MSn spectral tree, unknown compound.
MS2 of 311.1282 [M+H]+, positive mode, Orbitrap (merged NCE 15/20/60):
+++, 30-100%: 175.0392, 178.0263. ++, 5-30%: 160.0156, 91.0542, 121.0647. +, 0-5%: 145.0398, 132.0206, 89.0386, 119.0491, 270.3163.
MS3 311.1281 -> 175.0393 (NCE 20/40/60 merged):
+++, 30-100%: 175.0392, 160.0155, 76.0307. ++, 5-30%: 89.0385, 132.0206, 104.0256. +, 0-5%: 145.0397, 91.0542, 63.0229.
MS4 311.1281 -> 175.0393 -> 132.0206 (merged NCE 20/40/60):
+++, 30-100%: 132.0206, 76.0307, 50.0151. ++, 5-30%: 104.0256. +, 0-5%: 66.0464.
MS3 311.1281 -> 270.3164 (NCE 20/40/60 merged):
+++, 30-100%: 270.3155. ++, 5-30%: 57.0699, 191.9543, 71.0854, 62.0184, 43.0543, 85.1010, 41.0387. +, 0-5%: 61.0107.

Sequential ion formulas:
C19H19O4+ -(C9H12O)-> C10H7O3+ -(C2H3O)-> C8H4O2+
Formula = C19H18O4
Smiles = c1coc2ccc(C(=O)CC(OC)c3ccccc3)c(OC)c12
Name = Ovalitenin B
